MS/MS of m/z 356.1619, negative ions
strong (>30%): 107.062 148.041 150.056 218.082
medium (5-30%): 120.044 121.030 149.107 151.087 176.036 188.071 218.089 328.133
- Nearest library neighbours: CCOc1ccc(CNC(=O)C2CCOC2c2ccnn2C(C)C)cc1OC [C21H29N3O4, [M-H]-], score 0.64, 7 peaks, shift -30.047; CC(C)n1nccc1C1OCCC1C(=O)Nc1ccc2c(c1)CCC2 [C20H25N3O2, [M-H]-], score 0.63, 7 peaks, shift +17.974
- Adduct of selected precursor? [M-H]-
- Monoisotopic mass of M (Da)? 357.1689
- Give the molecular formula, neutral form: C19H23N3O4
- Assign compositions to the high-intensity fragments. 150.056 C8H8NO2-; 148.041 C8H6NO2-; 107.062 C6H7N2-
- Identify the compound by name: (2S,3S)-N-[(1,3-dioxaindan-5-yl)methyl]-2-[1-(propan-2-yl)-1H-pyrazol-5-yl]oxolane-3-carboxamide
- Inferred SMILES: CC(C)n1nccc1C1OCCC1C(=O)NCc1ccc2c(c1)OCO2
- MS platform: Bruker timsTOF Pro 2
- Collision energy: 40 eV
- Collision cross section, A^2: 187.7
